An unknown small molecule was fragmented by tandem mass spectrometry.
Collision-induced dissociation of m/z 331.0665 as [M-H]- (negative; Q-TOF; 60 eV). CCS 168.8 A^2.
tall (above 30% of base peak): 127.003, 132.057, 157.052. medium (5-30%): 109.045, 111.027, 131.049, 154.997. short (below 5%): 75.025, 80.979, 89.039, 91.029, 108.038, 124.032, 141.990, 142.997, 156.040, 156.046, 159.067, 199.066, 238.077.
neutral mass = 332.0743
formula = C15H13FN4O2S
rdbe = 11
smiles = c1cc(F)cc(C)c1S(=O)(=O)Nc1cccnc1-n1cccn1
name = 4-fluoro-2-methyl-N-[2-(1H-pyrazol-1-yl)pyridin-3-yl]benzene-1-sulfonamide
